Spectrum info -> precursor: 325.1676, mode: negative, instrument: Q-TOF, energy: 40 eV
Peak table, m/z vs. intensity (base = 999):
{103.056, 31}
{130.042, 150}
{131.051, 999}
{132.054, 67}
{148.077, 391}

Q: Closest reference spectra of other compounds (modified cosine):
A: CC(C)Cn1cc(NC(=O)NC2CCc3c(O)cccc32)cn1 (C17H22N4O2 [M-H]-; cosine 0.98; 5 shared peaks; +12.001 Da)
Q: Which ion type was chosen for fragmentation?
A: [M-H]-
Q: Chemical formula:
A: C18H22N4O2
Q: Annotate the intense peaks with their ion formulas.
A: 148.077 C9H10NO-; 131.051 C9H7O-; 130.042 C7H4N3-; 103.056 C8H7-
Q: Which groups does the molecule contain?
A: phenol; urea; benzene ring; pyridine
Q: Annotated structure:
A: O=C(NCc1cccc(N(C)C)n1)NC1CCc2c(O)cccc21
Q: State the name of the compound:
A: 1-{[6-(dimethylamino)pyridin-2-yl]methyl}-3-(4-hydroxy-2,3-dihydro-1H-inden-1-yl)urea
